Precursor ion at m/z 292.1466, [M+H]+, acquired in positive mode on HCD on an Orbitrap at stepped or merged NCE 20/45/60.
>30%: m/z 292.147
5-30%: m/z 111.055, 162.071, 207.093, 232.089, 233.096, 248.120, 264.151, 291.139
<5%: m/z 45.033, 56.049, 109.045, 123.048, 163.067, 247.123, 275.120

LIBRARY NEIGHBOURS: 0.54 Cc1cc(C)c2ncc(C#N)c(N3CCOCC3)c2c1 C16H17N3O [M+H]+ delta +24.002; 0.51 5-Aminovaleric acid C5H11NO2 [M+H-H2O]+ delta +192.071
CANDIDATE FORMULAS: C10H21F4N3S (+0.3 ppm), C12H19F2N3O3 (-0.4 ppm), C8H18FN9S (+1.1 ppm), C15H18FN3O2 (+3.5 ppm), C15H21N3OS (-4.2 ppm); 11 CHNOPSFCl formulas within 5 ppm
FORMULA: C15H18FN3O2
FRAGMENTS: 248.120 C13H15FN3O+; 232.089 C12H11FN3O+; 111.055 C5H7N2O+
SMILES: CC1CC(=O)NN=C1c1ccc(N2CCOCC2)c(F)c1
